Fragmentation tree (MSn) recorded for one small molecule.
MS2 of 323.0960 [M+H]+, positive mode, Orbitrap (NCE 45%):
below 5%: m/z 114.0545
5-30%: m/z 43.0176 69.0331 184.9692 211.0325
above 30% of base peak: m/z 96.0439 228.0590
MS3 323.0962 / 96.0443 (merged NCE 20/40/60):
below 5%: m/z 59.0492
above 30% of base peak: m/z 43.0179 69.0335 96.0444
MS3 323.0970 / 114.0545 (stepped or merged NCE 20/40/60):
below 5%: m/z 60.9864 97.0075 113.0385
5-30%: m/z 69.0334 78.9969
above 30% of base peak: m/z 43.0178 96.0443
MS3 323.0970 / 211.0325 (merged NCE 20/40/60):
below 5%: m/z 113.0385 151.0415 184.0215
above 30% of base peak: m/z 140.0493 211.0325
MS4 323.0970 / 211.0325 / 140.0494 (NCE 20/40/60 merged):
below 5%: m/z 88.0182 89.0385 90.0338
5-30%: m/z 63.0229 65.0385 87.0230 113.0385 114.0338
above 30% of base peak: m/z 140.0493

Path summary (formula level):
C17H15N4OS+, minus C12H9N3S gives C5H6NO+
C17H15N4OS+, minus C5H8N2O gives C12H7N2S+
Question: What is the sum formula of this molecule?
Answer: C17H14N4OS
Question: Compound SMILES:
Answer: Cc1ocnc1CNc1ncnc2sc(-c3ccccc3)cc12
